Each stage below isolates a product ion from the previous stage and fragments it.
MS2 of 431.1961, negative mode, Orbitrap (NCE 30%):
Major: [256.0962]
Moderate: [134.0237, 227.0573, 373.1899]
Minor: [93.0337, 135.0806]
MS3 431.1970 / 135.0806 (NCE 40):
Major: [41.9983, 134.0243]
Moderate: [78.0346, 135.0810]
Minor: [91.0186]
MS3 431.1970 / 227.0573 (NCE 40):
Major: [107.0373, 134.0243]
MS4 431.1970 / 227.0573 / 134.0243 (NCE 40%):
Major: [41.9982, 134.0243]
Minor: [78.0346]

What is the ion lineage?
C26H27N2O4-, minus C13H18NO gives C13H9NO3-, minus C6H5O gives C7H4NO2-
ADDUCT	[M-H]-
FORMULA	C26H28N2O4
SMILES	CCOc1ccccc1NC(=O)c1ccc(OCC(=O)Nc2ccccc2C(C)C)cc1
